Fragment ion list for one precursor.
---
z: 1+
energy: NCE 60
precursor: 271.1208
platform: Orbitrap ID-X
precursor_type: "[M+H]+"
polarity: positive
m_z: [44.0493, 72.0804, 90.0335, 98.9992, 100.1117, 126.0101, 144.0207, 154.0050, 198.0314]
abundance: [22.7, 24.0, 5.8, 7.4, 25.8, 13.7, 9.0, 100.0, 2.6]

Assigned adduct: [M+H]+. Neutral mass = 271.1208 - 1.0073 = 270.1135 Da.
11 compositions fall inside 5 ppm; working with C13H19ClN2O2 (+0.1 ppm; RDBE 5).
Which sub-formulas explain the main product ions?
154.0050 C7H5ClNO+, loss of C6H15NO
126.0101 C6H5ClN+, loss of C7H15NO2
100.1117 C6H14N+, loss of C7H6ClNO2
72.0804 C4H10N+, loss of C9H10ClNO2
44.0493 C2H6N+, loss of C11H14ClNO2
Pieces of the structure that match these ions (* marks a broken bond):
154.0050 *C(=O)c1ccc(N)cc1Cl
126.0101 *c1ccc(N)cc1Cl
100.1117 *CCN(CC)CC
72.0804 *N(CC)CC
It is Chloroprocaine, C13H19ClN2O2; SMILES string CCN(CC)CCOC(=O)c1ccc(N)cc1Cl.
Any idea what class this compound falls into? Benzene and substituted derivatives / Benzoic acids and derivatives
